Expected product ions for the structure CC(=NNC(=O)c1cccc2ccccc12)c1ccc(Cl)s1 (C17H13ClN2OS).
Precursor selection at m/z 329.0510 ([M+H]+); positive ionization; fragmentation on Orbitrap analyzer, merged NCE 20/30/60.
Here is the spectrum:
72.984(13)|104.956(8)|130.971(7)|145.064(15)|155.049(39)|155.061(16)|157.982(100)|329.051(49)
